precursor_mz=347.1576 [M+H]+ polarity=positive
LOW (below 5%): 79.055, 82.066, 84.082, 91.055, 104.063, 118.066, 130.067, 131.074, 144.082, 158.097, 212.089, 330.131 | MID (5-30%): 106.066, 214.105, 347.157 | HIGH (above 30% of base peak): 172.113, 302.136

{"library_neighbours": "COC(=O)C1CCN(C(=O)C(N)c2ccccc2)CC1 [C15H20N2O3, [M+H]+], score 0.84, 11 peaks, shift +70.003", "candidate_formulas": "C10H23FN4O8 (+1.0 ppm), C11H19FN8O4 (-2.9 ppm), C19H20F2N2O2 (+3.0 ppm), C10H24ClFN6O4 (-8.2 ppm); 66 CHNOPSFCl formulas within 10 ppm", "formula": "C19H20F2N2O2", "precursor_ion": "C19H21F2N2O2+", "fragments": "330.131 C19H18F2NO2+; 302.136 C18H18F2NO+; 214.105 C11H14F2NO+", "groups": "amide; primary amine; benzene ring; piperidine; aryl fluoride", "smiles": "NC(C(=O)N1CCC(Oc2ccc(F)cc2F)CC1)c1ccccc1", "instrument": "Bruker timsTOF Pro 2", "collision_energy": "stepped 20/40/60 eV", "ccs": "181.6"}
